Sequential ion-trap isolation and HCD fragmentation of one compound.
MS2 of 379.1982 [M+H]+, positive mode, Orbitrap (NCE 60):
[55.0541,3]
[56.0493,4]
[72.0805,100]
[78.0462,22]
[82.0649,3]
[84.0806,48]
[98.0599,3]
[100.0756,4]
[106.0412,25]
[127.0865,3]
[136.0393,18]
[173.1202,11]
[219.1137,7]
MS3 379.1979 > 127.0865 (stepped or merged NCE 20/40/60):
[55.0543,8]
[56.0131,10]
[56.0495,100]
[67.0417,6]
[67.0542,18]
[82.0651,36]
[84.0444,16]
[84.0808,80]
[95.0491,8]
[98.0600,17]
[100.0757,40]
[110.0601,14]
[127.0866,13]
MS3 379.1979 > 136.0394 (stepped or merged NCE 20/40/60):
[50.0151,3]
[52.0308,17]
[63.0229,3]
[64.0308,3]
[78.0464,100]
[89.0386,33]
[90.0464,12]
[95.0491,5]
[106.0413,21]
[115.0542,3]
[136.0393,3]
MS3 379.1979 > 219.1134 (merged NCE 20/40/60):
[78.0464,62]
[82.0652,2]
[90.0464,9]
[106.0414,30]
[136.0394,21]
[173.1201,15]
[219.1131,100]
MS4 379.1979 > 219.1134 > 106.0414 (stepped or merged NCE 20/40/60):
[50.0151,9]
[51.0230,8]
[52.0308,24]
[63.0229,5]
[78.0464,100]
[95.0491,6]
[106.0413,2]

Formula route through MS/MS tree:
C18H27N4O5+ -(C12H16N2O4)-> C6H11N2O+
C18H27N4O5+ -(C11H21N3O3)-> C7H6NO2+
C18H27N4O5+ -(C6H12N2O3)-> C12H15N2O2+ -(C5H9N2O)-> C7H6O+
formula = C18H26N4O5
class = Organic acids and derivatives > Carboxylic acids and derivatives > Amino acids, peptides, and analogues
smiles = NC(CCCCNC(=O)OCc1ccc([N+](=O)[O-])cc1)C(=O)N1CCCC1
